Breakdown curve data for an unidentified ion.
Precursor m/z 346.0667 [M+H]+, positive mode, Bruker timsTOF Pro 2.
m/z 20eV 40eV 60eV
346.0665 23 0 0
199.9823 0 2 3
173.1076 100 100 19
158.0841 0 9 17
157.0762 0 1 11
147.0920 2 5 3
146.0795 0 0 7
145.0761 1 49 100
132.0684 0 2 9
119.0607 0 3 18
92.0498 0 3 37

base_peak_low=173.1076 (C11H13N2+); base_peak_high=145.0761 (C9H9N2+)
{"formula": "C15H16BrN5", "name": "5-bromo-N-[1-(1-ethyl-1H-1,3-benzodiazol-2-yl)ethyl]pyrimidin-2-amine", "smiles": "c12ccccc1n(CC)c(C(C)Nc1ncc(Br)cn1)n2"}
